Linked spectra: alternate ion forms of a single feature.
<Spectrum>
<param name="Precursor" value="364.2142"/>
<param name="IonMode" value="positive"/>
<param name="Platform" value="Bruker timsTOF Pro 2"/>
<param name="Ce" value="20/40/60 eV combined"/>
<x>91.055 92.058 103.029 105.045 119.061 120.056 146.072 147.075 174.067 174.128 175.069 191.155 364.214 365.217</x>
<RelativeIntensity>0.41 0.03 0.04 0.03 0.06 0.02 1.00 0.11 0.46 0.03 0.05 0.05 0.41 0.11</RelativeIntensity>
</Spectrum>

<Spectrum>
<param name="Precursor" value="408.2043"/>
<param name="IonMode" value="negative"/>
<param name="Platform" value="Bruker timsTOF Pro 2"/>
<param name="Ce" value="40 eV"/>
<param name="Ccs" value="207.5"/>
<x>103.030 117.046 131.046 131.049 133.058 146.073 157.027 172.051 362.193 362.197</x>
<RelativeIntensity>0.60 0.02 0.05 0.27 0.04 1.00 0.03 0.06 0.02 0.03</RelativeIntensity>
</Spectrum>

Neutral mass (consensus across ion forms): 363.2069 from 364.2142 as [M+H]+; 363.2061 from 408.2043 as [M+HCOO]-
1. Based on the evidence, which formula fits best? C21H25N5O
2. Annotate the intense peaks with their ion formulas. from the [M+HCOO]- precursor, 172.051 C9H6N3O-, 146.073 C8H8N3-, 103.030 C6H3N2-
3. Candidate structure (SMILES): CN(CC(=O)NC1CCN(Cc2ccccc2)CC1)c1ccc(C#N)cn1
